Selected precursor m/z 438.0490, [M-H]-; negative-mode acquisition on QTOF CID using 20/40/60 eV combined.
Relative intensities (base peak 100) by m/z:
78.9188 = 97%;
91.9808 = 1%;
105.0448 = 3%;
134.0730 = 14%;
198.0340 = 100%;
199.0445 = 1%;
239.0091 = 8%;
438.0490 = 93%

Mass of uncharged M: 439.0565
Annotated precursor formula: C18H21BrN3O3S-
What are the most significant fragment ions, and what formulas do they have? 239.0091 C11H12BrO-; 198.0340 C7H8N3O2S-; 78.9188 Br-
Which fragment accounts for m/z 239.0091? C11H12BrO-
The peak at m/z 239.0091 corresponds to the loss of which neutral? C7H9N3O2S
Marker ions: 78.9188 = bromide
What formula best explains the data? C18H22BrN3O3S
Compute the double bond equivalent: 9
Annotated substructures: aniline nitrogen; sulfonamide; benzene ring; pyridine; aryl bromide
Which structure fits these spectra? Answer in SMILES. CNS(=O)(=O)c1ccc(NCC2(c3cccc(Br)c3)CCOCC2)nc1
